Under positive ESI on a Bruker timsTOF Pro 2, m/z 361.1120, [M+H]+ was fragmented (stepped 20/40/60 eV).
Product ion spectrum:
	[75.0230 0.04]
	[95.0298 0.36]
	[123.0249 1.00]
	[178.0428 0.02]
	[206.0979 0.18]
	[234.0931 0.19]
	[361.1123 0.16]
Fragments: 234.0931 C13H13FNO2+; 206.0979 C12H13FNO+; 123.0249 C7H4FO+; 95.0298 C6H4F+; 75.0230 C6H3+
Formula: C19H18ClFN2O2
Groups: amide; benzene ring; piperidine; aryl fluoride; aryl chloride
Smiles: Clc1ccc(NC(=O)C2CCN(C(=O)c3ccc(F)cc3)CC2)cc1
